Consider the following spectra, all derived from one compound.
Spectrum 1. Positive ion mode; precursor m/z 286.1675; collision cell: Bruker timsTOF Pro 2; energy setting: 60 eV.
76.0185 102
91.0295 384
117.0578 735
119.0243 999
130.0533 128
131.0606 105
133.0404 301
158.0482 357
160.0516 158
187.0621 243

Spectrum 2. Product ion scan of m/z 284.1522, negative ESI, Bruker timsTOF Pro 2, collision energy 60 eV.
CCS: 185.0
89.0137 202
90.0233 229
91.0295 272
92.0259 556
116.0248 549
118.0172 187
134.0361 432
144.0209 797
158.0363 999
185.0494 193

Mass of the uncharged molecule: 285.1602 from 286.1675 as [M+H]+, 285.1595 from 284.1522 as [M-H]-.
Give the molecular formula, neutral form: C15H19N5O
Fragment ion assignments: from the [M-H]- precursor, 134.0361 C6H4N3O-; 116.0248 C6H2N3-; 91.0295 C5H3N2-; 90.0233 C5H2N2-; 89.0137 C5HN2-
What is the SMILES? CC1CCCN(C(=O)Nc2ccc(-n3cccn3)nc2)C1
